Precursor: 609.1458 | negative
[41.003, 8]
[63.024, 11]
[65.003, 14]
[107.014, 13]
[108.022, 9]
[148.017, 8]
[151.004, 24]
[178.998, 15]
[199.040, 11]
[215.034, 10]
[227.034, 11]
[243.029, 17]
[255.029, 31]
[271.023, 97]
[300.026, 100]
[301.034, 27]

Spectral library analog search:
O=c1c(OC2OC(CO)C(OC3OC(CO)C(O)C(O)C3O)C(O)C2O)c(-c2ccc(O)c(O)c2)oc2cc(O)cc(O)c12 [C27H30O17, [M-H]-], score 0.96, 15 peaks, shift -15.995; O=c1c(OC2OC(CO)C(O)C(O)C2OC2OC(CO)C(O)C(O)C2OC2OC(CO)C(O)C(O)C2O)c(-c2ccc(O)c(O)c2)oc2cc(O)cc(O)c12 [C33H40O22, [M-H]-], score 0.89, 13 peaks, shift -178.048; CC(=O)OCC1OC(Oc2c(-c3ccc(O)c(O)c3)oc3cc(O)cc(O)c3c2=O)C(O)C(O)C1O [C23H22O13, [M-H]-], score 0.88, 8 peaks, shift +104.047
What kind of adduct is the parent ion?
[M-H]-
Best-fit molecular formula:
C27H30O16
Interpreted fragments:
300.026 C15H8O7-; 271.023 C14H7O6-; 255.029 C14H7O5-
List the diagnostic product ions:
151.004 = flavonoid A-ring RDA ion (1,3A-)
Compound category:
Phenylpropanoids and polyketides > Flavonoids > Flavonoid glycosides
NP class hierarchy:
Shikimates and Phenylpropanoids; Flavonoids
What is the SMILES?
CC1OC(OCC2OC(Oc3c(-c4ccc(O)c(O)c4)oc4cc(O)cc(O)c4c3=O)C(O)C(O)C2O)C(O)C(O)C1O
Anyone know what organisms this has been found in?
Hypericum perforatum, Styphnolobium japonicum, Vitis vinifera, Ginkgo biloba, among others
Instrument:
Orbitrap ID-X, MSn scans merged into one pseudo-MS2
Collision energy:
NCE 20/40/45/60 merged
